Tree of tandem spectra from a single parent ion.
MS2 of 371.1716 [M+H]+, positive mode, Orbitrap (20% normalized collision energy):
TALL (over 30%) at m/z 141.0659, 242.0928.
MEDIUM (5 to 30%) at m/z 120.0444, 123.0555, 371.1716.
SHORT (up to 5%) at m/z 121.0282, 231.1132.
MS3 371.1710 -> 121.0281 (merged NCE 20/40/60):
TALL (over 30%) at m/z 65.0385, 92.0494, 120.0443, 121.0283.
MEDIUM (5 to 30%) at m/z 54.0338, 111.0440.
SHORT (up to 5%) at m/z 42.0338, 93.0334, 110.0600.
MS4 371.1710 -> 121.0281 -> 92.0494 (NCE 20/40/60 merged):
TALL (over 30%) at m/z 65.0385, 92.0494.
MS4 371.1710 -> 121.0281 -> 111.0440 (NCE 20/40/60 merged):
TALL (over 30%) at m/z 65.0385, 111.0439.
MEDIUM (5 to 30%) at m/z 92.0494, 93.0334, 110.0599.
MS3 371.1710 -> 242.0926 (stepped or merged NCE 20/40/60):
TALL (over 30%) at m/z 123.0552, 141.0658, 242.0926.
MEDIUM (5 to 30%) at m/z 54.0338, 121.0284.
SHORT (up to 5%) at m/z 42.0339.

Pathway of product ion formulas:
C19H23N4O4+ -(C12H18N4O2)-> C7H5O2+
C19H23N4O4+ -(C6H11NO2)-> C13H12N3O2+
{"formula": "C19H22N4O4", "smiles": "Cc1cc(C(=O)Nc2ccc(C(=O)N3CCC(C(=O)O)CC3)cc2)nn1C"}
